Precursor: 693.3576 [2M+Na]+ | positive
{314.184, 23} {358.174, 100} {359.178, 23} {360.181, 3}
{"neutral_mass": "335.1845", "formula": "C17H25N3O4", "fragments": "358.174 C17H25N3NaO4+, 314.184 C16H25N3NaO2+", "smiles": "CCc1noc(CC)c1CNC(=O)C1CCC(C(=O)O)N1C1CC1", "instrument": "Bruker timsTOF Pro 2", "collision_energy": "stepped 20/40/60 eV", "ccs": "243.7"}
